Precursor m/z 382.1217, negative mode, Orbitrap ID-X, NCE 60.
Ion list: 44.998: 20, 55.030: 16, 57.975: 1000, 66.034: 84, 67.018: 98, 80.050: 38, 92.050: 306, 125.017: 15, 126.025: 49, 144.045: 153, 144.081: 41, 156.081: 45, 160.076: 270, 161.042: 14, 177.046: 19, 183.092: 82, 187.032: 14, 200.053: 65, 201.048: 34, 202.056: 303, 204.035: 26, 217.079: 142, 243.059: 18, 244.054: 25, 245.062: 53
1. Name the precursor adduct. [M+HCOO]-
2. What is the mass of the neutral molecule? 337.1249
3. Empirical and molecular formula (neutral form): C19H19N3OS
4. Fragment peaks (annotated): 217.079 C12H13N2S-, 160.076 C10H10NO-, 92.050 C6H6N-, 67.018 C4H3O-, 57.975 CNS-
5. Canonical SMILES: CC1=C(C(=O)Nc2ccccc2)C(c2ccccc2)NC(=S)N1C
